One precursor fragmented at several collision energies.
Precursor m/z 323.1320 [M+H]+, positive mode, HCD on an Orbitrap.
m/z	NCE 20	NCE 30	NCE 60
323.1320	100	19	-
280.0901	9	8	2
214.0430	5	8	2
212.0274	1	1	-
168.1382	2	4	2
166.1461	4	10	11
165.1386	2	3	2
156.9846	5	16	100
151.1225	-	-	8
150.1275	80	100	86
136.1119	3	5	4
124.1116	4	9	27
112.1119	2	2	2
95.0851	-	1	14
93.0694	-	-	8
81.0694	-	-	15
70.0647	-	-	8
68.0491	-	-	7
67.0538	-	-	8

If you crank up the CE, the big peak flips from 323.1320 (C17H21ClFN2O+) to 156.9846 (C7H3ClFO+).
Question: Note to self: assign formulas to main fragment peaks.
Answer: 166.1461 C10H18N2+, 156.9846 C7H3ClFO+, 150.1275 C10H16N+, 124.1116 C8H14N+, 95.0851 C7H11+, 81.0694 C6H9+
Question: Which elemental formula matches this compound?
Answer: C17H20ClFN2O
Question: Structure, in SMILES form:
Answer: O=C(c1ccc(F)cc1Cl)N1CC(N2CC3CCCC3C2)C1
